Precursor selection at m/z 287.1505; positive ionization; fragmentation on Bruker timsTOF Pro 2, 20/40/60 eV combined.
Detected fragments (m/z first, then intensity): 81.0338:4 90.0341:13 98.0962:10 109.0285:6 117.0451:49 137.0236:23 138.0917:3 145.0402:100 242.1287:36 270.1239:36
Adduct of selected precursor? [M+H]+
Top-ranked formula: C15H18N4O2
Assign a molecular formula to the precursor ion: C15H19N4O2+
Top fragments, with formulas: 270.1239 C15H16N3O2+; 242.1287 C14H16N3O+; 145.0402 C8H5N2O+; 117.0451 C7H5N2+; 98.0962 C6H12N+
Annotated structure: CC1CCN(C(=O)c2cc3cccnc3[nH]2)C(C(N)=O)C1
